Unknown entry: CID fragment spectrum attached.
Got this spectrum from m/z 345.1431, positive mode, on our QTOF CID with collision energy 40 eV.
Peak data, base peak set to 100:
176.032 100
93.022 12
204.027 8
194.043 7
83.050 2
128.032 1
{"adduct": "[M+H]+", "neutral_mass": "344.1348", "precursor_ion": "C16H20F3N2O3+", "fragments": "204.027 C8H5F3NO2+; 176.032 C7H5F3NO+", "formula": "C16H19F3N2O3", "smiles": "O=C(c1cccc(OCC(F)(F)F)n1)N(CC1CCOC1)C1CC1", "name": "N-cyclopropyl-N-[(oxolan-3-yl)methyl]-6-(2,2,2-trifluoroethoxy)pyridine-2-carboxamide"}
